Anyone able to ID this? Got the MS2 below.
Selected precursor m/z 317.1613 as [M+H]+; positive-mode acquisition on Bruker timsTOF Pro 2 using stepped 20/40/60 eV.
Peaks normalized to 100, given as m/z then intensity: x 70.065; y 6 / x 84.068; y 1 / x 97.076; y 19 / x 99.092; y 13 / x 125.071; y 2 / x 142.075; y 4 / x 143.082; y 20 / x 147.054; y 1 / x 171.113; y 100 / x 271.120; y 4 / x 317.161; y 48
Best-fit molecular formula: C16H20N4O3. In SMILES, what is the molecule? CCOC(=O)N1CCN(Cc2nc3ccccc3c(=O)[nH]2)CC1.
